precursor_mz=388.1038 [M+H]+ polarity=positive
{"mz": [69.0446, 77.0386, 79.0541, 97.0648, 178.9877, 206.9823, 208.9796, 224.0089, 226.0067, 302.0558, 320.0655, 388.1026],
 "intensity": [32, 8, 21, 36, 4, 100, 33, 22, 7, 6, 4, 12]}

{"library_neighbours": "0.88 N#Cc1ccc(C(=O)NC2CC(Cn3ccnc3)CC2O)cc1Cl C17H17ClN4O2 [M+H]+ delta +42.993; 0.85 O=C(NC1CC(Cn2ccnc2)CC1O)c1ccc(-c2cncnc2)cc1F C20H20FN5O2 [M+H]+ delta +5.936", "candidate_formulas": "C17H17ClF3N3O2 (+1.0 ppm), C20H19ClFN3S (-1.8 ppm), C13H15F6N5S (+3.3 ppm); 148 CHNOPSFCl formulas within 10 ppm", "formula": "C17H17ClF3N3O2", "fragments": "320.0655 C14H14ClF3NO2+; 302.0558 C14H12ClF3NO+; 224.0089 C8H6ClF3NO+; 206.9823 C8H3ClF3O+; 97.0648 C6H9O+; 79.0541 C6H7+; 77.0386 C6H5+; 69.0446 C3H5N2+", "diagnostic_ions": "77.0386 = phenyl", "name": "rac-3-chloro-N-[(1R,2R)-2-hydroxy-4-[(1H-imidazol-1-yl)methyl]cyclopentyl]-5-(trifluoromethyl)benzamide", "smiles": "O=C(NC1CC(Cn2ccnc2)CC1O)c1cc(Cl)cc(C(F)(F)F)c1", "instrument": "Bruker timsTOF Pro 2", "collision_energy": "40 eV", "ccs": "195.8"}
